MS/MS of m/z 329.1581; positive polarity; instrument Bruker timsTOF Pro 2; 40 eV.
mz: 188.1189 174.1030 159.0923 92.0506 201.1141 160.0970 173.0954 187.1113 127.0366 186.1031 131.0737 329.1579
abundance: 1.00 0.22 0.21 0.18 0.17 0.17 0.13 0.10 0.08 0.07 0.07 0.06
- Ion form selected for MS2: [M+H]+
- If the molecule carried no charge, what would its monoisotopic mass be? 328.1500
- Which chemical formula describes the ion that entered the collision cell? C18H19F2N4+
- Annotate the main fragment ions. 201.1141 C11H13N4+, 188.1189 C11H14N3+, 187.1113 C11H13N3+, 186.1031 C11H12N3+, 174.1030 C10H12N3+, 173.0954 C10H11N3+, 127.0366 C7H5F2+, 92.0506 C6H6N+
- Calculated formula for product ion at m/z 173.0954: C10H11N3+
- Name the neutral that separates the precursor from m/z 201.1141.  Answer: C7H6F2
- What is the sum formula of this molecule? C18H18F2N4
- From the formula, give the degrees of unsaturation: 11
- Functional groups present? secondary amine; benzene ring; pyridine; pyrazole; aryl fluoride
- Compound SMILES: Cc1cc(C)n(-c2ccc(CNCc3cc(F)ccc3F)cn2)n1
- Putative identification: [(2,5-difluorophenyl)methyl]({[6-(3,5-dimethyl-1H-pyrazol-1-yl)pyridin-3-yl]methyl})amine
